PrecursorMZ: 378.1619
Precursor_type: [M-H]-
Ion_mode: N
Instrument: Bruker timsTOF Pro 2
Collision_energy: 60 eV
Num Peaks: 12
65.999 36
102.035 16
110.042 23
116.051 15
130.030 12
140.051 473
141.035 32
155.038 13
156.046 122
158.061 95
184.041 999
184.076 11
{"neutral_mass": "379.1696", "precursor_ion": "C22H21FN3O2-", "fragments": "184.041 C11H6NO2-; 156.046 C10H6NO-; 140.051 C10H6N-", "formula": "C22H22FN3O2", "rdbe": "13", "groups": "amide; aniline nitrogen; benzene ring; pyridine; aryl fluoride", "smiles": "O=C(Cc1cc2ccccc2c(=O)[nH]1)N1CCCN(c2ccccc2F)CC1"}
